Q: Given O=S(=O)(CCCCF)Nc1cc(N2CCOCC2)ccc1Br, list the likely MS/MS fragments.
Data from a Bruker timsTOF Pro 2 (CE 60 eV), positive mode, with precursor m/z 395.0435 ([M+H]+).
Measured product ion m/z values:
92.0500 77
93.0580 62
106.0656 56
119.0607 100
120.0681 96
132.0683 54
133.0766 72
145.0762 54 C9H9N2+
146.0845 62
147.0915 50 C9H11N2+
150.0916 77
197.9786 70 C7H7BrN2+
